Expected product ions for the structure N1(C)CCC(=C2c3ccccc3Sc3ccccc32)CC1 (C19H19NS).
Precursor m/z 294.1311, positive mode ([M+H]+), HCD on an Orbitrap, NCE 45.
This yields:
mass_to_charge: 44.0493; ab: 18; id: C2H6N+,
mass_to_charge: 58.0648; ab: 5; id: C3H8N+,
mass_to_charge: 70.0647; ab: 9; id: C4H8N+,
mass_to_charge: 82.0647; ab: 55; id: C5H8N+,
mass_to_charge: 94.0647; ab: 3; id: C6H8N+,
mass_to_charge: 96.0804; ab: 82; id: C6H10N+,
mass_to_charge: 97.0882; ab: 54; id: C6H11N+,
mass_to_charge: 197.0418; ab: 100; id: C13H9S+,
mass_to_charge: 210.0497; ab: 5; id: C14H10S+,
mass_to_charge: 222.0497; ab: 3; id: C15H10S+,
mass_to_charge: 223.0579; ab: 6; id: C15H11S+,
mass_to_charge: 251.0889; ab: 3; id: C17H15S+
